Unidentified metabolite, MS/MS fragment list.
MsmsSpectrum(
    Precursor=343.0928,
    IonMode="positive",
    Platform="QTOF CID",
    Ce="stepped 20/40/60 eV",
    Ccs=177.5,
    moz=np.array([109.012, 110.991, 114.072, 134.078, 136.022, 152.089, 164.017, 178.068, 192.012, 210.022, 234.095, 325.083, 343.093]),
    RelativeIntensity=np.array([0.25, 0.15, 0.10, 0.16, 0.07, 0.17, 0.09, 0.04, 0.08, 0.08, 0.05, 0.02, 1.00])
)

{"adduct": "[M+H]+", "precursor_ion": "C15H17F2N2O3S+", "formula": "C15H16F2N2O3S", "rdbe": "8", "smiles": "O=C(Cc1coc(-c2cccs2)n1)N1CCC(O)(C(F)F)CC1"}
